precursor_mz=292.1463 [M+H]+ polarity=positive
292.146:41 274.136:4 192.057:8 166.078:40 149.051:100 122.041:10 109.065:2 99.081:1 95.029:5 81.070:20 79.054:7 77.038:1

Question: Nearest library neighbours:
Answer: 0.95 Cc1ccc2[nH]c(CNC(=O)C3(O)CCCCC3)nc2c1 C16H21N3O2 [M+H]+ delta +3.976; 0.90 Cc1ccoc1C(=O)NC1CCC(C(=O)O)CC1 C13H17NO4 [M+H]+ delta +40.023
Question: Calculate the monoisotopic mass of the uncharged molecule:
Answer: 291.1383
Question: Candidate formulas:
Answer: C15H18FN3O2 (+2.5 ppm), C12H22ClF4N (+4.6 ppm), C10H18F5N3O (+6.9 ppm), C10H21N5O3S (+8.6 ppm); 19 CHNOPSFCl formulas within 10 ppm
Question: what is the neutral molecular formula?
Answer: C15H18FN3O2
Question: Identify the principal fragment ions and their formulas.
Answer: 274.136 C15H17FN3O+, 192.057 C9H7FN3O+, 166.078 C8H9FN3+, 149.051 C8H6FN2+, 81.070 C6H9+, 79.054 C6H7+
Question: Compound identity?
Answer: 2-cyclobutyl-N-[(5-fluoro-1H-1,3-benzodiazol-2-yl)methyl]-2-hydroxypropanamide
Question: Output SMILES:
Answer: CC(O)(C(=O)NCc1nc2cc(F)ccc2[nH]1)C1CCC1
Question: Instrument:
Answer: Bruker timsTOF Pro 2
Question: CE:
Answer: 20/40/60 eV combined
Question: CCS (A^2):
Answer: 169.7
